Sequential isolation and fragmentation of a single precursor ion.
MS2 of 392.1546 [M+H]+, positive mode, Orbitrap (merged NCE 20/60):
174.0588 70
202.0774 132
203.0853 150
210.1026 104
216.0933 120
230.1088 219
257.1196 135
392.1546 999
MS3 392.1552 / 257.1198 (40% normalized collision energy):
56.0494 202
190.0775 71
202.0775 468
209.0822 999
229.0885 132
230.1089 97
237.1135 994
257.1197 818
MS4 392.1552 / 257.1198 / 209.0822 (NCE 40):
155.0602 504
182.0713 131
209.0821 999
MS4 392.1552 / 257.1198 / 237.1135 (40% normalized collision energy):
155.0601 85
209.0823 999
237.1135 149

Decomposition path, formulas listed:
C18H23FN5O2S+, minus C4H9NO2S gives C14H14FN4+, minus C2H5F gives C12H9N4+
C18H23FN5O2S+, minus C4H9NO2S gives C14H14FN4+, minus FH gives C14H13N4+
Question: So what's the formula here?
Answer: C18H22FN5O2S
Question: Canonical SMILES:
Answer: O=S(=O)(N1CCCC1)N1CCN(c2ncnc(-c3ccccc3)c2F)CC1
